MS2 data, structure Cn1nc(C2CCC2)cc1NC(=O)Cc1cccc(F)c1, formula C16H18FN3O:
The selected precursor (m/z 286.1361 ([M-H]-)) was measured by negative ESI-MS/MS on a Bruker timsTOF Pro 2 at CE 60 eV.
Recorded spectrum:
109.0465 100
89.0404 69
122.0725 11
107.0493 11
135.0253 6
